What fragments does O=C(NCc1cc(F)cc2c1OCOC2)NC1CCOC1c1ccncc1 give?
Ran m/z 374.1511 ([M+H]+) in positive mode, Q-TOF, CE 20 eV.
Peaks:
strong (>30%): 148.077
medium (5-30%): 374.152 197.073
CCS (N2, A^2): 182.9
